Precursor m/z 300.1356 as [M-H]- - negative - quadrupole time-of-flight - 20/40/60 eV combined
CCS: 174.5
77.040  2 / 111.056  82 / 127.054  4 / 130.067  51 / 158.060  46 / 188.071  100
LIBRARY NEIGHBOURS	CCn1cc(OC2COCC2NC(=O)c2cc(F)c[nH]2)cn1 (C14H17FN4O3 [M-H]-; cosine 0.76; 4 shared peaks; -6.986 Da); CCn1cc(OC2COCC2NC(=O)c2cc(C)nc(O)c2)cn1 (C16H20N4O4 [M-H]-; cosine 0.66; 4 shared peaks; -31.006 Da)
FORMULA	C16H19N3O3
FRAGMENTS	188.071 C11H10NO2-, 158.060 C10H8NO-, 130.067 C9H8N-, 127.054 C10H7-, 111.056 C5H7N2O-
GROUPS	alcohol, urea, benzene ring
SMILES	Cc1nc(NC(=O)NC2(CO)CCc3ccccc32)oc1C
